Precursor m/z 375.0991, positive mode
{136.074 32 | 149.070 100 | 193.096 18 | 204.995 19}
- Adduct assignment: [M+Na]+
- Formula: C16H20N2O5S
- Functional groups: amide, methoxy, sulfonamide, benzene ring, pyrrolidine, furan
- SMILES: N(C)C(=O)C1(COC)CCCN1S(=O)(=O)c1cccc2ccoc12
- Which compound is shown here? 1-(1-benzofuran-7-sulfonyl)-2-(methoxymethyl)-N-methylpyrrolidine-2-carboxamide
- Which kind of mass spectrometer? Bruker timsTOF Pro 2
- Which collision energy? 40 eV
- Collision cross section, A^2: 181.5
